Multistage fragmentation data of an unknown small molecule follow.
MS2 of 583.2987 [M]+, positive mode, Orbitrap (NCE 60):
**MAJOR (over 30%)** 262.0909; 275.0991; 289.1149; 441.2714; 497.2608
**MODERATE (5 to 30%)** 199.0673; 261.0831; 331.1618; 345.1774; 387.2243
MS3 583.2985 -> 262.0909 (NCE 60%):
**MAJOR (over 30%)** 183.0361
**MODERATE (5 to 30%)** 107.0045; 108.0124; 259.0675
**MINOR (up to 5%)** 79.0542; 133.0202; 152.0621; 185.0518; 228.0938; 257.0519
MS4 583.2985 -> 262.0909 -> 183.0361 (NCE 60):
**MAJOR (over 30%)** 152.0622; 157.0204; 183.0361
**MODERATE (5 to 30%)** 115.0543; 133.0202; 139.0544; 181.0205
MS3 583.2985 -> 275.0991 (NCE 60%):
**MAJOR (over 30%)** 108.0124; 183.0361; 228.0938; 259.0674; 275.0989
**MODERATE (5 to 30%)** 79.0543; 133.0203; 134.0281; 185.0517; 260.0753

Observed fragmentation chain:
C37H44O4P+ -(C19H29O4)-> C18H15P+ -(C6H7)-> C12H8P+
C37H44O4P+ -(C18H28O4)-> C19H16P+
Formula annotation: C37H44O4P+. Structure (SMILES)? COC1=C(OC)C(=O)C(CCCCCCCCCC[P+](c2ccccc2)(c2ccccc2)c2ccccc2)=C(C)C1=O. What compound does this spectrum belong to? mitoquinone.
